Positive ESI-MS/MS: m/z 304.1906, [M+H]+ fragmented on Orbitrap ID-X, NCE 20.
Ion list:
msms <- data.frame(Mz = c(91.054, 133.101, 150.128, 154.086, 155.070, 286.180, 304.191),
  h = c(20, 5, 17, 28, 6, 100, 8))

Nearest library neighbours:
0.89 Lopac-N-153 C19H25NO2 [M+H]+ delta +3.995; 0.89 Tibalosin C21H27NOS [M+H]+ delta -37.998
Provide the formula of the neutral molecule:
C18H25NO3
Index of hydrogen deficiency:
7
Notes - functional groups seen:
carboxylic acid, amide, benzene ring
Structure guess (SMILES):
C(C)(CCc1ccccc1)NC(=O)C1CCCCC1C(=O)O
